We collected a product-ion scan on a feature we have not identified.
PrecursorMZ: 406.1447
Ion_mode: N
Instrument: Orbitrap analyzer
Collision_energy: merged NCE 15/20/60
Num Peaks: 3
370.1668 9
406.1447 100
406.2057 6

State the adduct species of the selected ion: [M+Cl]-. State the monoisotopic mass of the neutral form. 371.1758. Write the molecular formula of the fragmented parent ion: C19H22ClFN5O2-. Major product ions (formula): 370.1668 C19H21FN5O2-. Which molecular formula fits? C19H22FN5O2. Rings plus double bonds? 11. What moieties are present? amide, benzene ring, piperidine, aryl fluoride. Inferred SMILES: C(C)(=O)NCC(=O)NC1CCN(c2ccc(-c3cccc(F)c3)nn2)CC1.
